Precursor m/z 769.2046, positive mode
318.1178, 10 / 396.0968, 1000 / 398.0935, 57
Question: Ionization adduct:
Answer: [2M+Na]+
Question: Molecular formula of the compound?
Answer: C16H18F3N3O2S
Question: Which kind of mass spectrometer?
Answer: Bruker timsTOF Pro 2
Question: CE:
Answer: 20 eV
Question: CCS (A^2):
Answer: 259.5
